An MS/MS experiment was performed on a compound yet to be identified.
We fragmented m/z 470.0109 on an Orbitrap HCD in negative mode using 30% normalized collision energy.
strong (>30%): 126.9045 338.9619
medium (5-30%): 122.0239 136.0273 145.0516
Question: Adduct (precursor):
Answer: [M]-
Question: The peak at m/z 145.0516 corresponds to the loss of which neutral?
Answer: C12H8INO2
Question: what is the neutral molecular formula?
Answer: C19H13IN5O2+
Question: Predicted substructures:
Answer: nitro, benzene ring
Question: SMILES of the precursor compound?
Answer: O=[N+]([O-])c1ccc(-[n+]2nc(-c3ccccc3)nn2-c2ccc(I)cc2)cc1
Question: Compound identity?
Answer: Iodonitrotetrazolium
